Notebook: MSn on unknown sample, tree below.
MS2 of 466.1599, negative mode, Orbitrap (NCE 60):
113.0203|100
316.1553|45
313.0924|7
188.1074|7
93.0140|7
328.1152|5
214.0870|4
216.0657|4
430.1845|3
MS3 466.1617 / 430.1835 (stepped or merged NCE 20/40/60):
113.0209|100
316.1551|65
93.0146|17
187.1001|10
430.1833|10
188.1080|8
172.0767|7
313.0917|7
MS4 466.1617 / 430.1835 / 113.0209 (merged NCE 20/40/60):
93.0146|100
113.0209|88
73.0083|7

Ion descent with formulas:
C24H27ClF2NO4-, minus ClH gives C24H26F2NO4-, minus C18H23NO4 gives C6H3F2-
Identify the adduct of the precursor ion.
[M+Cl]-
Which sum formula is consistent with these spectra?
C24H27F2NO4
Deduced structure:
CC1=C(C(=O)OCC2CCCO2)C(c2ccc(F)c(F)c2)C2=C(CC(C)(C)CC2=O)N1
